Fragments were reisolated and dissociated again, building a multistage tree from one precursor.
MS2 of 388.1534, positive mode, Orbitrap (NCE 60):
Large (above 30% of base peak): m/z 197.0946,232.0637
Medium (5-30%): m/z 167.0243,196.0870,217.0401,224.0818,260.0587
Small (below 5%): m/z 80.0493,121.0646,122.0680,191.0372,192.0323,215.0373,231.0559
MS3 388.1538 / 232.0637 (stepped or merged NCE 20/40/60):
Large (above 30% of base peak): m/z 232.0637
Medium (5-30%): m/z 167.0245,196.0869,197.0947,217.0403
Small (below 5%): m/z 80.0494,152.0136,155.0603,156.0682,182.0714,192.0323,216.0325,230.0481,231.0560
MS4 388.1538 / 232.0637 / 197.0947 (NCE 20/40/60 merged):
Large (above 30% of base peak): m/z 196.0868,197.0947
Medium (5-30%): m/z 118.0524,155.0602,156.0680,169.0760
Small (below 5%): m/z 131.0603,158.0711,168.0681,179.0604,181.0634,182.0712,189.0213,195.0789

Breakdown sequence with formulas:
C19H23ClN5O2+, minus C7H12N2O2 gives C12H11ClN3+, minus Cl gives C12H11N3+
adduct: [M+H]+
formula: C19H22ClN5O2
smiles: Cc1cc(C)nc(Nc2ccc(Cl)c(C(=O)N(C)C3CCN(C)C3=O)c2)n1
